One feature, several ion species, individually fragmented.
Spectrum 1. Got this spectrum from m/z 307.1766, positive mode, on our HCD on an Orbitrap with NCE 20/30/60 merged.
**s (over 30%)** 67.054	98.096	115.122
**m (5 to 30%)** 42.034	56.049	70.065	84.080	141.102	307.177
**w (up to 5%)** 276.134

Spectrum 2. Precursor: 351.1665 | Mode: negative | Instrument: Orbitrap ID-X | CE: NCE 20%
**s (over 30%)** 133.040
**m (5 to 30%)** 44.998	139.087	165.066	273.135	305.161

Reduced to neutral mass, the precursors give 306.1693 from 307.1766 as [M+H]+; 306.1683 from 351.1665 as [M+HCOO]-.
Formula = C15H22N4O3
Fragments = from the [M+H]+ precursor, 141.102 C7H13N2O+; 115.122 C6H15N2+; 98.096 C6H12N+; 84.080 C5H10N+; 67.054 C5H7+
Smiles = CNC1(CNC(=O)Nc2cccc(NC(=O)OC)c2)CCC1
